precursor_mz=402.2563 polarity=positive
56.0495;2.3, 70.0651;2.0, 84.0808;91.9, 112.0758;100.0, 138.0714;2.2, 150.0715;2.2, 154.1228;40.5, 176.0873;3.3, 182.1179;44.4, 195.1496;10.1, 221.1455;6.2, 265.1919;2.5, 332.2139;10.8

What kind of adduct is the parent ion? [M+H]+. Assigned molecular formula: C23H32FN3O2. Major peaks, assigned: 182.1179 C10H16NO2+, 112.0758 C6H10NO+, 84.0808 C5H10N+. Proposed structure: CCCC(=O)N1CCCC(C(=O)N2CCC(N3CCc4cc(F)ccc43)CC2)C1. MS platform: Orbitrap ID-X. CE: 45% (normalized).
